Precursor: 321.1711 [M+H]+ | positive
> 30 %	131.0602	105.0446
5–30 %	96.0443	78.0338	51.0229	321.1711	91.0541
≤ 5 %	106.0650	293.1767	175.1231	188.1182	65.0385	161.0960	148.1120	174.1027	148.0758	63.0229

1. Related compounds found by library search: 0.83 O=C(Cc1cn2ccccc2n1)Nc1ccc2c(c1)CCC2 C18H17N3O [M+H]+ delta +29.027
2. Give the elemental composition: C19H20N4O
3. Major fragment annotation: 131.0602 C8H7N2+; 105.0446 C6H5N2+; 96.0443 C5H6NO+
4. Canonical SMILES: O=C1CN(Cc2cn3ccccc3n2)CCN1Cc1ccccc1
5. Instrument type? Orbitrap ID-X, MSn scans merged into one pseudo-MS2
6. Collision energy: stepped or merged NCE 20/30/40/60
